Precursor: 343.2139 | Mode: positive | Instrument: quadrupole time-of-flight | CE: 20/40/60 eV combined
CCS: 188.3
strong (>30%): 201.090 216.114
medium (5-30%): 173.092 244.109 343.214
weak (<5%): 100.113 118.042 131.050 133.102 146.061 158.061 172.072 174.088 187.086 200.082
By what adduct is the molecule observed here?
[M+H]+
Give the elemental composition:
C19H26N4O2
Structure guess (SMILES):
O(C)c1ccccc1-c1cc(N(C)CC(=O)N2CCCCCC2)n[nH]1
Any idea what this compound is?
1-(azepan-1-yl)-2-{[5-(2-methoxyphenyl)-1H-pyrazol-3-yl](methyl)amino}ethan-1-one
